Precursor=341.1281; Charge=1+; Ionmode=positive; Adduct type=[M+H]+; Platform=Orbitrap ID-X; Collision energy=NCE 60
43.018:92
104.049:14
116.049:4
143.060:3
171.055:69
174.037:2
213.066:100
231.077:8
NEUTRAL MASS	340.1212
FORMULA	C22H16N2O2
FRAGMENTS	213.066 C12H9N2O2+; 171.055 C10H7N2O+; 43.018 C2H3O+
RDBE	16
SMILES	c1(C(=O)c2cccc3ccccc23)cn(-c2ccccc2)nc1C(C)=O
